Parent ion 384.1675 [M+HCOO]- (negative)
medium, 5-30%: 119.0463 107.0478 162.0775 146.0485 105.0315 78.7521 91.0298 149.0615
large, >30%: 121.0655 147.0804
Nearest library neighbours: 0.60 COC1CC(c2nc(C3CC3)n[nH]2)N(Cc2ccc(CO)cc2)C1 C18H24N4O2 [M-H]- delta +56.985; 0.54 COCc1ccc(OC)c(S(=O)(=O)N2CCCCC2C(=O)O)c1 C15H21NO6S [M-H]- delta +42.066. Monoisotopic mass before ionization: 339.1695. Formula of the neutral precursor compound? C18H21N5O2. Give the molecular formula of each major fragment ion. 149.0615 C9H9O2-; 147.0804 C10H11O-; 146.0485 C6H4N5-; 121.0655 C8H9O-. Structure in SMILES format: Cn1cc2c(NCC(C)(C)c3ccc4c(c3)OCCO4)ncnc2n1. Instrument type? Bruker timsTOF Pro 2. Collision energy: 60 eV. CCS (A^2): 262.8.
